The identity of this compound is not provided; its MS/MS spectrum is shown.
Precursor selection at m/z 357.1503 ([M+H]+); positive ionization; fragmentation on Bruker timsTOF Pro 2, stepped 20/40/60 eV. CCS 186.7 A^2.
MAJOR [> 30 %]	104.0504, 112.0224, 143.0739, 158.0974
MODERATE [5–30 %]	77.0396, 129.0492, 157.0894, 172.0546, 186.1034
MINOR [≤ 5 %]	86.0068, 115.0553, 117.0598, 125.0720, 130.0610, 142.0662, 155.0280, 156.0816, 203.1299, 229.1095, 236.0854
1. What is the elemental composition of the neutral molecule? C17H20N6OS
2. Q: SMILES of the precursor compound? CC(NC(=O)NC(C)(C)c1cn(-c2ccccc2)nn1)c1nccs1
